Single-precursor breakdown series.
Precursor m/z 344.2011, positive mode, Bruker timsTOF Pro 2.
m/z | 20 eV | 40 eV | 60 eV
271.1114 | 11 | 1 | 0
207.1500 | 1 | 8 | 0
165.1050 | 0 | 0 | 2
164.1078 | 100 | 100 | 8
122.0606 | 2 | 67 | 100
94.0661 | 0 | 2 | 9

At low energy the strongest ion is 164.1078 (C10H14NO+), but at high energy 122.0606 (C7H8NO+) outgrows it.
{"adduct": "[M+H]+", "formula": "C16H29N3O3S", "smiles": "O=C(NCCS(=O)(=O)N(CC)CC)c1cc(C)n(C(C)C)c1C"}
